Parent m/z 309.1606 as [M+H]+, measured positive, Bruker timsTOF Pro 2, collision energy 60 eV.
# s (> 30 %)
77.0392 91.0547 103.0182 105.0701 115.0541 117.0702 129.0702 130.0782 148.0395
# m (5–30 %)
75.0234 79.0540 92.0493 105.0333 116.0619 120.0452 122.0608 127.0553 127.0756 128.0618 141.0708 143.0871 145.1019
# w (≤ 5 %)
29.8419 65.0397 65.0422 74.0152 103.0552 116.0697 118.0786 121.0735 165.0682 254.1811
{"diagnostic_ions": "91.0547 = benzyl/tropylium, 77.0392 = phenyl", "formula": "C19H20N2O2", "rdbe": "11", "groups": "amide; benzene ring", "smiles": "CC1(NC(=O)c2ccc(C(N)=O)cc2)CCc2ccccc2C1"}
